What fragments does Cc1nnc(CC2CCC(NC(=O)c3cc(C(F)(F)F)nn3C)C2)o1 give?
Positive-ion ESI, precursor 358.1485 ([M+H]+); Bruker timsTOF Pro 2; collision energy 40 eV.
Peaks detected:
(67.0550 0.05) [C5H7+]|(81.0701 0.05) [C6H9+]|(99.0557 0.91) [C4H7N2O+]|(123.0922 0.05) [C7H11N2+]|(131.0421 0.25)|(151.0480 0.10) [C5H6F3N2+]|(165.1029 0.94)|(167.0734 0.12)|(172.0320 0.10) [C6H4F2N3O+]|(174.0478 0.10) [C6H6F2N3O+]|(177.0277 1.00) [C6H4F3N2O+]|(194.0543 0.07) [C6H7F3N3O+]|(213.0594 0.07)|(233.1207 0.28)|(276.1264 0.17)|(338.1429 0.76) [C15H18F2N5O2+]
Ion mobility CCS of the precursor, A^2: 183.3
